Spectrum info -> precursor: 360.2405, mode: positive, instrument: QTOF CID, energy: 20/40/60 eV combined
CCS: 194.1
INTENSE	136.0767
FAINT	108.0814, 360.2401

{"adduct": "[M+H]+", "neutral_mass": "359.2321", "formula": "C19H29N5O2", "rdbe": "8", "groups": "amide", "smiles": "Cc1cc(C(=O)NC2CCCCC2Cc2nn(C)c(=O)n2C)c(C)n1C"}
